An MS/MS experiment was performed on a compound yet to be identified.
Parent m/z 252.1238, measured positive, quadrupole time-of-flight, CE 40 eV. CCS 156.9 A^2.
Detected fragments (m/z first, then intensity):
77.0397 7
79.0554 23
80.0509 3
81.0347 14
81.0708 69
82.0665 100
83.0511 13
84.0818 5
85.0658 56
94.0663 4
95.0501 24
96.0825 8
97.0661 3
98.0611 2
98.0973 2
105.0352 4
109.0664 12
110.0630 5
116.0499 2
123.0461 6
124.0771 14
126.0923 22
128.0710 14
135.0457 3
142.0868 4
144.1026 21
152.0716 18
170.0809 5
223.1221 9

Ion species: [M+H]+
Key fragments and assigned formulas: 95.0501 C6H7O+; 85.0658 C5H9O+; 82.0665 C5H8N+; 81.0708 C6H9+; 79.0554 C6H7+
What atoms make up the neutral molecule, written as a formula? C13H17NO4
Sum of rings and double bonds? 6
Functional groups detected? carboxylic acid, amide, piperidine, furan
Putative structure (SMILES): O=C(O)CC1CCN(C(=O)Cc2ccoc2)CC1
